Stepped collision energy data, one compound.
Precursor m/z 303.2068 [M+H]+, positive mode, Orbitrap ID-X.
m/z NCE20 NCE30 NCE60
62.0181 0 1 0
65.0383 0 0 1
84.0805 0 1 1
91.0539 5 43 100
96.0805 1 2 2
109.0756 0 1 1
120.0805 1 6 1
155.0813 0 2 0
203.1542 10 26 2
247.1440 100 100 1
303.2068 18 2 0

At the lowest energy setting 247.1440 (C14H19N2O2+) is the base peak; at the highest, 91.0539 (C7H7+) is.
- Molecular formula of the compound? C18H26N2O2
- Best-matching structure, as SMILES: C(c1ccccc1)N1CC2(CCN(C(=O)OC(C)(C)C)C2)C1
